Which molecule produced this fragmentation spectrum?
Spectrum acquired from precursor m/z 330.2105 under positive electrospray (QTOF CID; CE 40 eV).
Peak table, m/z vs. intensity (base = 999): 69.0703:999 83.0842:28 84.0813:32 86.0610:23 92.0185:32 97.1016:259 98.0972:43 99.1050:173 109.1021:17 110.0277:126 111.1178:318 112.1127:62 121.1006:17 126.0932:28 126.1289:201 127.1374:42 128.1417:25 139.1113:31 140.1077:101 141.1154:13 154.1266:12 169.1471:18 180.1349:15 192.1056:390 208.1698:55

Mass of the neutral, [M+H]+ basis: 330.2105 - 1.0073 = 329.2032 Da
Accurate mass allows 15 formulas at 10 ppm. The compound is C17H31NO3S (+2.3 ppm, 3 rings plus double bonds).
Main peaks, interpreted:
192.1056 C8H18NO2S+, loss of C9H14O
140.1077 C8H14NO+, loss of C9H18O2S
126.1289 C8H16N+, loss of C9H16O3S
111.1178 C8H15+, loss of C9H17NO3S
99.1050 C6H13N+, loss of C11H19O3S
97.1016 C7H13+, loss of C10H19NO3S
69.0703 C5H9+, loss of C12H23NO3S
Observed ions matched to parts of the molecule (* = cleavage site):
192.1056 *N1CCS(=O)(=O)C(CC)(CC)C1
111.1178 *CC1CCCCCC1
97.1016 *C1CCCCCC1
Identified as CCC1(CC)CN(C(=O)CC2CCCCCC2)CCS1(=O)=O (molecular formula C17H31NO3S).
